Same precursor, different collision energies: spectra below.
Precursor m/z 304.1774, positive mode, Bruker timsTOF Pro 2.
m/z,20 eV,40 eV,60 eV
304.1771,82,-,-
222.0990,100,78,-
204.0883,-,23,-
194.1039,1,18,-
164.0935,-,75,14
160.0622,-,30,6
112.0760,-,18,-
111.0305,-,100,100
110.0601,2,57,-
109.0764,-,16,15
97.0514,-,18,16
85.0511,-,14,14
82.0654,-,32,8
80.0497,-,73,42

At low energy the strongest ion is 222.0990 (C9H12N5O2+), but at high energy 111.0305 (C3H3N4O+) outgrows it.
Adduct	[M+H]+
Fragments	222.0990 C9H12N5O2+; 204.0883 C9H10N5O+; 194.1039 C8H12N5O+; 164.0935 C7H10N5+; 160.0622 C7H6N5+; 112.0760 C6H10NO+; 111.0305 C3H3N4O+; 110.0601 C6H8NO+
Formula	C15H21N5O2
Smiles	N#CC1(C(=O)Nc2ncn(C3CCCCC3)n2)CCOCC1
